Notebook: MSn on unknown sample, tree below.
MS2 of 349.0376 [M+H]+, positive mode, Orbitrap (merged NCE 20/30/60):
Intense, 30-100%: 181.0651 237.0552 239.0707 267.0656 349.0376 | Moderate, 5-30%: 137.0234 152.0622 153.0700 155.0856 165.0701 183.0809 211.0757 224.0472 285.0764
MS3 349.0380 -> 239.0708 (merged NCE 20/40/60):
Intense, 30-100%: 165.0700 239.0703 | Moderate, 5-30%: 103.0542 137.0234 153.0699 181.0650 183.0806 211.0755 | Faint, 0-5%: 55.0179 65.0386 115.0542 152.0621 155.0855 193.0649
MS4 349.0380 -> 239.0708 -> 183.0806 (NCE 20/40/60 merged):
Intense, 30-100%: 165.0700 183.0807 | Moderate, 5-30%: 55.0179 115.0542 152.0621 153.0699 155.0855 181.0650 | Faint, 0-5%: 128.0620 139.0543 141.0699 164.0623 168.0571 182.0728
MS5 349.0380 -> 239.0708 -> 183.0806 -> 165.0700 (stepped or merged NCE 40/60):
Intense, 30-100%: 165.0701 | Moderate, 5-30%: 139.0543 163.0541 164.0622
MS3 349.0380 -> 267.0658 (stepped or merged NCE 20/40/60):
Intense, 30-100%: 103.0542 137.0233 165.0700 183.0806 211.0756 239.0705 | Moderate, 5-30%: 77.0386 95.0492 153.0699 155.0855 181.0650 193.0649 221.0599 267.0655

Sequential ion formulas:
C16H13O7S+ -(CH2O4S)-> C15H11O3+ -(C2O2)-> C13H11O+ -(H2O)-> C13H9+
C16H13O7S+ -(H2O3S)-> C16H11O4+
{"formula": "C16H12O7S", "smiles": "COc1ccc(-c2coc3cc(O)ccc3c2=O)cc1S(=O)(=O)O"}
